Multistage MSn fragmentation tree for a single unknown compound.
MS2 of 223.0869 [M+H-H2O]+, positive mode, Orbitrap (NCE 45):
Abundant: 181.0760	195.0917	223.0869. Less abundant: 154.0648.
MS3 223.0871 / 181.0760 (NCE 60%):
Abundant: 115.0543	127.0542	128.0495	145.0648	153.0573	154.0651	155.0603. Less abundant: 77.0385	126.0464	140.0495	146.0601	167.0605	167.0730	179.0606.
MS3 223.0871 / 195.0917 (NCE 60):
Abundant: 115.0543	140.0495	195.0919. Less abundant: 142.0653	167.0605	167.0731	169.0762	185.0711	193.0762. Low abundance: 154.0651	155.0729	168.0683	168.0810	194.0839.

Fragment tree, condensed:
C14H11N2O+, minus C2H2O gives C12H9N2+
C14H11N2O+, minus CO gives C13H11N2+
1. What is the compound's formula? C14H12N2O2
2. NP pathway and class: Alkaloids > Tryptophan alkaloids > Carboline alkaloids
3. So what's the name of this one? 3-(9H-pyrido(3,4-b)indol-1-yl)propanoic acid
4. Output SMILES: O=C(O)CCc1nccc2c1[nH]c1ccccc12
5. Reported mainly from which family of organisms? Simaroubaceae
